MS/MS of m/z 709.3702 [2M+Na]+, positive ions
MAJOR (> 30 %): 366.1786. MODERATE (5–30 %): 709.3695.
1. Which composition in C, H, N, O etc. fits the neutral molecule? C19H25N3O3
2. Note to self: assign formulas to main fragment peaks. 366.1786 C19H25N3NaO3+
3. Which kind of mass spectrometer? Bruker timsTOF Pro 2
4. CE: 20 eV
5. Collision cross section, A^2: 282.0
